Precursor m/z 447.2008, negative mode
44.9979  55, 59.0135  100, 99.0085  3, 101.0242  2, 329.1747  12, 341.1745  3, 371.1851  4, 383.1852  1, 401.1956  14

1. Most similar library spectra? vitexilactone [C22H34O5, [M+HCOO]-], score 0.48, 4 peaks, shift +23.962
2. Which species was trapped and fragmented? [M+HCOO]-
3. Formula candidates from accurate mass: C19H26N6O4 (+2.6 ppm), C17H34ClF2N2O2P (+2.9 ppm), C15H31FN2O9 (+3.1 ppm), C13H28F2N6O6 (-3.1 ppm), C23H30O6 (-4.1 ppm); 46 CHNOPSFCl formulas within 5 ppm
4. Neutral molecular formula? C23H30O6
5. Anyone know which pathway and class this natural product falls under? Terpenoids > Steroids > Pregnane steroids
6. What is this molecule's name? prednisolone acetate
7. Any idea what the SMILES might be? CC(=O)OCC(=O)C1(O)CCC2C3CCC4=CC(=O)C=CC4(C)C3C(O)CC21C
8. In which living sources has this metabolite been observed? Rehmannia glutinosa
9. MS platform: Orbitrap ID-X
10. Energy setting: NCE 20
